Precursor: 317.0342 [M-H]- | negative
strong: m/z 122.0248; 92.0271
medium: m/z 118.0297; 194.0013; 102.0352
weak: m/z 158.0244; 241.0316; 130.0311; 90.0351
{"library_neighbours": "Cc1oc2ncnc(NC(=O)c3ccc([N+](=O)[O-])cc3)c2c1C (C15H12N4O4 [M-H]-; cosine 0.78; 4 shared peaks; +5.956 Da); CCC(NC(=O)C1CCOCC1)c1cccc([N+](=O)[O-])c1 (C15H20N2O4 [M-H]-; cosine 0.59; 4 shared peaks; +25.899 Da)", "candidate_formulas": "C15H11ClN2O4 (+2.3 ppm), C9H20ClN2O2PS2 (+7.1 ppm), C10H8F6N2O3 (-7.7 ppm), C14H8F2N4OS (+8.8 ppm); 87 CHNOPSFCl formulas within 10 ppm", "formula": "C15H11ClN2O4", "rdbe": "11", "name": "N-(5-chloro-2,3-dihydro-1-benzofuran-7-yl)-4-nitrobenzamide", "smiles": "O=C(Nc1cc(Cl)cc2c1OCC2)c1ccc([N+](=O)[O-])cc1", "instrument": "Bruker timsTOF Pro 2", "collision_energy": "60 eV", "ccs": "173.2"}
